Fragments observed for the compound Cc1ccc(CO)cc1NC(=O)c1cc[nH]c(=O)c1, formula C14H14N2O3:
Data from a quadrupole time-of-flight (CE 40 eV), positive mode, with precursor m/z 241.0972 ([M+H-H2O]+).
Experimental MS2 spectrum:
94.030 (100), 122.024 (56), 123.045 (18), 143.073 (8), 144.081 (7), 167.074 (9), 168.081 (12), 196.076 (10)
